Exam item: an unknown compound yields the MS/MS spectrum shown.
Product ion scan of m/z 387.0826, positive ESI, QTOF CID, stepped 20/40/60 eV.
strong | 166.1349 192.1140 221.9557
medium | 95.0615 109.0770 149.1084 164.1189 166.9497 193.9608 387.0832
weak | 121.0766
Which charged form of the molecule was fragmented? [M+H]+
Which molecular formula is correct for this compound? C18H19BrN4O
Compound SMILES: Cc1cc(C2CCN(C(=O)c3cc4ccc(Br)cc4[nH]3)CC2)[nH]n1
